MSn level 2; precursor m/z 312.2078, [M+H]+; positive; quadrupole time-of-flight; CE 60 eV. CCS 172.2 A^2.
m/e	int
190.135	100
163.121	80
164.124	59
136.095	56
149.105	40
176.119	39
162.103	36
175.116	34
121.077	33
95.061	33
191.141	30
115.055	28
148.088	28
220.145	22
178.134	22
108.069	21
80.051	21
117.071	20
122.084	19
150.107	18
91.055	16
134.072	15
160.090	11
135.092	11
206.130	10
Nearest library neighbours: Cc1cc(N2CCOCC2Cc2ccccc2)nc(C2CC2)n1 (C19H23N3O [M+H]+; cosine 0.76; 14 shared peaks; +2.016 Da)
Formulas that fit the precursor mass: C19H25N3O (+2.4 ppm), C13H27F2N3O3 (-4.9 ppm), C14H31FNO3P (-6.5 ppm); 15 CHNOPSFCl formulas within 10 ppm
Elemental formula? C19H25N3O
2D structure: c1cc(N2CCOCC2Cc2ccccc2)nc(C(C)(C)C)n1
